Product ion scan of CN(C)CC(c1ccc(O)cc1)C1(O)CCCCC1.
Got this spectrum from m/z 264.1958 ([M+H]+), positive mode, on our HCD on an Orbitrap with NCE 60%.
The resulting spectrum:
58.0650 -> I=100 C3H8N+
81.0696 -> I=2 C6H9+
105.0696 -> I=2 C8H9+
107.0490 -> I=18 C7H7O+
133.0646 -> I=6 C9H9O+
